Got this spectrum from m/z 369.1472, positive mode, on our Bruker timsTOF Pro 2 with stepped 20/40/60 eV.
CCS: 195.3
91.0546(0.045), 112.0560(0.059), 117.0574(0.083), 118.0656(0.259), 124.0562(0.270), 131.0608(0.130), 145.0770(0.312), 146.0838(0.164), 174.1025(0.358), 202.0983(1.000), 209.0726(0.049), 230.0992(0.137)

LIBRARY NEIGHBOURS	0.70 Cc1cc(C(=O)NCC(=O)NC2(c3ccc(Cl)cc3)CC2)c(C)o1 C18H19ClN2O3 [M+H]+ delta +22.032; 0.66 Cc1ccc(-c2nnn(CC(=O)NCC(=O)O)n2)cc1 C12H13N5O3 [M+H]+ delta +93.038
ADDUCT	[M+H]+
FORMULA	C18H17FN6O2
SMILES	c1(-c2nnn(CC(=O)NCC(=O)Nc3ccc(F)cc3)n2)ccccc1C
